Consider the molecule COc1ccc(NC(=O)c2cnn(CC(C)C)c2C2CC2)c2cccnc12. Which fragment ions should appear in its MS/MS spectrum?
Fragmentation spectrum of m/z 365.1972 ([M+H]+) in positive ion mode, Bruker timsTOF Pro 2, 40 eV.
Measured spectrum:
107.061 <33> 135.056 <44> 159.056 <6> 163.124 <40> 186.044 <8> 191.119 <100> 201.067 <23> 365.198 <43>
